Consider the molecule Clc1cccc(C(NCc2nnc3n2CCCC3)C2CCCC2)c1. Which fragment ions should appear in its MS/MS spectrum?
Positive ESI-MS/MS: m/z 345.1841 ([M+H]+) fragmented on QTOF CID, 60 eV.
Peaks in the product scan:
idx|mz|I
1|124.0880|100
2|125.0161|70
3|136.0880|17
4|82.0411|11
5|96.0567|6
6|83.0490|6
7|89.0397|4
8|151.0314|3
9|116.0624|3
10|115.0550|3
11|99.0005|2
12|153.1141|2
13|81.0709|2
CCS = 179.7
